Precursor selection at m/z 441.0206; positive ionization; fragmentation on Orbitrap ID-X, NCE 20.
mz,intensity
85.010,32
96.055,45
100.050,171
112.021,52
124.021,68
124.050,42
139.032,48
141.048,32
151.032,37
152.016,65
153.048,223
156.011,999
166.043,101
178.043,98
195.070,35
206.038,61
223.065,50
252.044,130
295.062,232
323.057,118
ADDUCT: [M+H]+
FORMULA: C13H12N8O4S3
GROUPS: carboxylic acid; amide; lactam; thioether
SMILES: OC(=O)C1=C(CSc2nncs2)CSC2C(NC(=O)Cn3cnnn3)C(=O)N12
NAME: Ceftezole
